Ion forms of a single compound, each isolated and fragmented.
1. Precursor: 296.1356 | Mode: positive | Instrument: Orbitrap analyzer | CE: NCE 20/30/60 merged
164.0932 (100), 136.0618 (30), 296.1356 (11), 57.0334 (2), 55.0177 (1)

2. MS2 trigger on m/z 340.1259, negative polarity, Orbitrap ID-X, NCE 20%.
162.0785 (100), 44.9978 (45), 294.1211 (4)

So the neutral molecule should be 295.1283 from 296.1356 as [M+H]+; 295.1277 from 340.1259 as [M+HCOO]-.
Formula	C12H17N5O4
Fragments	from the [M+H]+ precursor, 164.0932 C7H10N5+, 136.0618 C5H6N5+
Name	n6-ethyladenosine
Smiles	n1cn(C2OC(CO)C(O)C2O)c2ncnc(NCC)c12
